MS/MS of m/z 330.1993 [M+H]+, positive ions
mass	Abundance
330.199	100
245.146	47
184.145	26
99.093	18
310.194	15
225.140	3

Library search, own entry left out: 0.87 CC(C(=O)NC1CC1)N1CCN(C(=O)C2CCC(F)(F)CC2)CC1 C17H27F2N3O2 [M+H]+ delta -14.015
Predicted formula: C16H25F2N3O2
What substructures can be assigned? amide, tertiary amine, piperazine
Identify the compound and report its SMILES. O=C(CN1CCN(C(=O)C2CCCC(F)(F)C2)CC1)NC1CC1
Instrument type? Bruker timsTOF Pro 2
CE: 20 eV
Collision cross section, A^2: 187.0
